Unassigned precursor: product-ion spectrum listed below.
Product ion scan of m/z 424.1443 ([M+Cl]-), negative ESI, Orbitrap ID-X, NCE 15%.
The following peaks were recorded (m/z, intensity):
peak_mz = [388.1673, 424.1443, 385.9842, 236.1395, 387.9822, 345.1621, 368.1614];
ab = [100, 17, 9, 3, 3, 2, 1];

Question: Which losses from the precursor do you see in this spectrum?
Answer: ClH (hydrogen chloride) to 388.1673
Question: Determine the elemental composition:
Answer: C17H25F2N3O5
Question: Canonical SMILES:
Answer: CCCC(CCC)C(=O)Nc1ccn(C2OC(CO)C(O)C2(F)F)c(=O)n1
